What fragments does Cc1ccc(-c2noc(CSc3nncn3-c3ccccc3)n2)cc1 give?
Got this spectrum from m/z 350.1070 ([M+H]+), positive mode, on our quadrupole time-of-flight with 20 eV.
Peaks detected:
(190.044,10) = C9H8N3S+ / (218.039,100) / (220.036,5) / (350.107,16) = C18H16N5OS+
